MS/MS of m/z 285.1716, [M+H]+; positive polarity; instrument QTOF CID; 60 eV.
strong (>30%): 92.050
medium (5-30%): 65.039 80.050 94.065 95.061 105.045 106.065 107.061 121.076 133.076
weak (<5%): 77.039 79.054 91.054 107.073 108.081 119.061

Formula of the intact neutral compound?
C16H20N4O
Structure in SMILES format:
Cc1cccc(C(=O)N2CCCCC2c2ccnn2C)n1
